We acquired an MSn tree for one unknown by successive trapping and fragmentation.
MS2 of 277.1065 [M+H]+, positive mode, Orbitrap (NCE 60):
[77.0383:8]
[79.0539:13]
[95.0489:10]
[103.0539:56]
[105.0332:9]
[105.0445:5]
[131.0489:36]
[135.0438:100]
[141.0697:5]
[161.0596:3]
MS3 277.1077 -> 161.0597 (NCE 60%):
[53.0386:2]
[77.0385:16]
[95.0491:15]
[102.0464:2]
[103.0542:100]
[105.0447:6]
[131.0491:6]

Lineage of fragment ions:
C15H17O5+ -(C5H8O3)-> C10H9O2+
- Which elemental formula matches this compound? C15H16O5
- What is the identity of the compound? Dihydromethysticin
- What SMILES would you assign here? COC1=CC(=O)OC(CCc2ccc3c(c2)OCO3)C1
- Genus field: Piper
